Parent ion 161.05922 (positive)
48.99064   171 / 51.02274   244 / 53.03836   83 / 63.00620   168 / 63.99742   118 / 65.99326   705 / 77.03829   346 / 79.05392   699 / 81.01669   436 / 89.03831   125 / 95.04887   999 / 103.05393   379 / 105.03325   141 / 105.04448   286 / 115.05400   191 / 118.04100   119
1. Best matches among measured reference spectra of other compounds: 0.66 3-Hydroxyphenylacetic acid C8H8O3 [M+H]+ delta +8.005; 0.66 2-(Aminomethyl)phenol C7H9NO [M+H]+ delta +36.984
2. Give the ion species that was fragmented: [M+H-H2O]+
3. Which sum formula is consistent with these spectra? C10H10O3
4. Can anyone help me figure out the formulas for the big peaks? 115.05400 C9H7+; 103.05393 C8H7+; 95.04887 C6H7O+; 79.05392 C6H7+; 77.03829 C6H5+
5. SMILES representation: CC1COc2c(C(=O)O)cccc21
6. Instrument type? Orbitrap ID-X
7. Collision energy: NCE 60%
